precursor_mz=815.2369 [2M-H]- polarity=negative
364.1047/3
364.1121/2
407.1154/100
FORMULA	C16H20N6O5S
INSTRUMENT	Bruker timsTOF Pro 2
COLLISION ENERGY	stepped 20/40/60 eV
CCS	260.0
